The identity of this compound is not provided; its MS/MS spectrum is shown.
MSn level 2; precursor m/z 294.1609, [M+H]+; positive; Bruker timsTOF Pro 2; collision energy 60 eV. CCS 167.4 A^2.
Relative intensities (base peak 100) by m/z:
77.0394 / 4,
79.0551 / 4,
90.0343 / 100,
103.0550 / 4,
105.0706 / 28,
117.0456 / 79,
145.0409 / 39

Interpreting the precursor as [M+H]+ gives M = 294.1609 - 1.0073, i.e. 293.1536 Da.
Within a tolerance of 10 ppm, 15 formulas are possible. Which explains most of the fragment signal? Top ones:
C15H20FN3O2 -1.1 ppm, 100%
C18H19N3O +2.8 ppm, 100%
C16H24NO2P -2.9 ppm, 54%
C11H16FN9 +8.0 ppm, 85%
C15H23N3OS -8.7 ppm, 100%
Fragment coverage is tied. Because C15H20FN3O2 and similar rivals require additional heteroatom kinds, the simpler C18H19N3O is chosen (+2.8 ppm; RDBE 11).
Explaining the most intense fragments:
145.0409 C8H5N2O+, loss of C10H15N
117.0456 C7H5N2+, loss of C11H15NO
105.0706 C8H9+, loss of C10H11N3O
103.0550 C8H7+, loss of C10H13N3O
79.0551 C6H7+, loss of C12H13N3O
77.0394 C6H5+, loss of C12H15N3O; phenyl
Explained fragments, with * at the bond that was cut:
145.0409 *C(=O)c1cccc2cn[nH]c12
117.0456 *c1cccc2cn[nH]c12
105.0706 *Cc1ccccc1C
103.0550 *Cc1ccccc1C
Formula C18H19N3O - structure Cc1ccccc1CC(C)NC(=O)c1cccc2cn[nH]c12.
